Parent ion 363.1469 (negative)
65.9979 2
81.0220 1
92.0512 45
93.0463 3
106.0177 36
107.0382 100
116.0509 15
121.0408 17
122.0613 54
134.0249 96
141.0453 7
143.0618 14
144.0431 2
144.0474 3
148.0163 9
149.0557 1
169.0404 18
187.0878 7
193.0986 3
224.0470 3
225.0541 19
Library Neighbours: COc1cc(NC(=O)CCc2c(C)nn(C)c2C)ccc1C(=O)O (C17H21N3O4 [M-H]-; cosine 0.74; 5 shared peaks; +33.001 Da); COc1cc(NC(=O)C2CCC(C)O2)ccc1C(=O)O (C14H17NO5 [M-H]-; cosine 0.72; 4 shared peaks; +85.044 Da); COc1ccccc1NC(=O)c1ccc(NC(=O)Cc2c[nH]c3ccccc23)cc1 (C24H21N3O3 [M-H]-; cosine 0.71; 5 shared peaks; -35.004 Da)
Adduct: [M-H]-
Candidate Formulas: C20H20N4O3 (+1.7 ppm), C16H24F3N2O2P (+3.9 ppm), C16H26ClFN2O4 (-6.4 ppm), C18H30Cl2O3 (-8.3 ppm), C12H27F2N2O6P (-9.1 ppm); 82 CHNOPSFCl formulas within 10 ppm
Formula: C20H20N4O3
Smiles: COc1cccc(NC(=O)CN(C)C(=O)c2cnn(-c3ccccc3)c2)c1
Name: N-(3-methoxyphenyl)-2-[N-methyl-1-(1-phenyl-1H-pyrazol-4-yl)formamido]acetamide
Instrument: Bruker timsTOF Pro 2
Collision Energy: 60 eV
Ccs: 188.9
